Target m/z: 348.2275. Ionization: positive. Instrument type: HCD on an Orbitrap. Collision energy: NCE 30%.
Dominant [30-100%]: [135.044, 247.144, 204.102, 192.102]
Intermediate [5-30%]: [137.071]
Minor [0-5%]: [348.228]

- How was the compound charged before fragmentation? [M+H]+
- Possible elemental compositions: C14H30ClN7O (+0.5 ppm), C17H31F2N3S (-1.3 ppm), C14H29F4N3O2 (+1.8 ppm), C19H29N3O3 (-1.9 ppm); 9 CHNOPSFCl formulas within 5 ppm
- What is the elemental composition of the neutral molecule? C19H29N3O3
- Parent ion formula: C19H30N3O3+
- Peak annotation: 247.144 C14H19N2O2+; 204.102 C12H14NO2+; 135.044 C8H7O2+
- Structure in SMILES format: CCN(CC)C(=O)CN1CCCN(C(=O)c2ccccc2OC)CC1
